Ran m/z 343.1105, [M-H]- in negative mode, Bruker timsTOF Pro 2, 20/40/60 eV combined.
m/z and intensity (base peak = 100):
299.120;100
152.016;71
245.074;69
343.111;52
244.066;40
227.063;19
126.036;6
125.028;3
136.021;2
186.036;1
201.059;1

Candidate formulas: C18H17FN2O4 (+1.6 ppm), C13H27Cl2N2O2P (-2.7 ppm), C17H22ClFO4 (-3.7 ppm), C12H26Cl2N4OS (-7.7 ppm), C13H15F3N6O2 (-9.0 ppm); 83 CHNOPSFCl formulas within 10 ppm. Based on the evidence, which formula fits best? C18H17FN2O4. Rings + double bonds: 11. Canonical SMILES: Cc1ncc(C(=O)O)cc1C(=O)Nc1cc(F)ccc1OCC1CC1. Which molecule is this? 5-{[2-(cyclopropylmethoxy)-5-fluorophenyl]carbamoyl}-6-methylpyridine-3-carboxylic acid.
